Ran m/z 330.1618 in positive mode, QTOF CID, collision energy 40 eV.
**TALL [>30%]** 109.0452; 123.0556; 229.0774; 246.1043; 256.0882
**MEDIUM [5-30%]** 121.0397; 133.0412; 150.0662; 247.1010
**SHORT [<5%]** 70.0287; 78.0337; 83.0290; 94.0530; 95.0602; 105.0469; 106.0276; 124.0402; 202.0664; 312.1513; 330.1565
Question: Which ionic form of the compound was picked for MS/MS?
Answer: [M+H]+
Question: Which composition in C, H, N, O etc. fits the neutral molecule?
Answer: C18H20FN3O2
Question: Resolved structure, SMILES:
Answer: CC(C)(C)C(=O)Nc1ccc(C(=O)NCc2ccc(F)cc2)cn1
Question: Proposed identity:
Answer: 6-(2,2-dimethylpropanamido)-N-[(4-fluorophenyl)methyl]pyridine-3-carboxamide
